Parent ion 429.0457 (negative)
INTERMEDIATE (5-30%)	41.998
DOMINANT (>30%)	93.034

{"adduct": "[M-H]-", "formula": "C20H19BrN2O4", "precursor_ion": "C20H18BrN2O4-", "smiles": "CC1=C(C(=O)OCCOc2ccccc2)C(c2ccc(Br)cc2)NC(=O)N1", "instrument": "Orbitrap ID-X", "collision_energy": "NCE 60%"}
